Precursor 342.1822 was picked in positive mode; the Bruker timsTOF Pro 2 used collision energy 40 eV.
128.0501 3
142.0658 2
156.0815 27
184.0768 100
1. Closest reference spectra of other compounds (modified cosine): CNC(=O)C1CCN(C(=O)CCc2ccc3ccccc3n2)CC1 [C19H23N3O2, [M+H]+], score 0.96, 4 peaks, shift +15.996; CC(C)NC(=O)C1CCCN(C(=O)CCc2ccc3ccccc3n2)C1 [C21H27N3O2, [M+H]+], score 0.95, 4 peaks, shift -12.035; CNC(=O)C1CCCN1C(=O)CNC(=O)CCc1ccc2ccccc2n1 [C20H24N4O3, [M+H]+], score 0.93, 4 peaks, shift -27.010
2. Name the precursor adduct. [M+H]+
3. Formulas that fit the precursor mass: C16H30ClF2NS (-1.9 ppm), C19H23N3O3 (+2.9 ppm), C9H21F6N7 (-3.9 ppm); 41 CHNOPSFCl formulas within 10 ppm
4. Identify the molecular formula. C19H23N3O3
5. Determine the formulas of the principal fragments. 184.0768 C12H10NO+; 156.0815 C11H10N+
6. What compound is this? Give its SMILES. NC(=O)CC1(O)CCCN(C(=O)CCc2ccc3ccccc3n2)C1
